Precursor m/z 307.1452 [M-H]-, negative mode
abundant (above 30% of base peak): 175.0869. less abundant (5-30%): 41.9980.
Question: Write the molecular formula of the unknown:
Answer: C19H20N2O2
Question: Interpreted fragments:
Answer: 175.0869 C10H11N2O-; 41.9980 CNO-
Question: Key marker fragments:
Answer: 41.9980 = cyanate
Question: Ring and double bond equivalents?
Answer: 11
Question: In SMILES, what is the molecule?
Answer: O=C(CCc1ccccc1)Nc1cccc(N2CCCC2=O)c1
Question: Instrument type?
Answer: Orbitrap ID-X
Question: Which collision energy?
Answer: NCE 60%
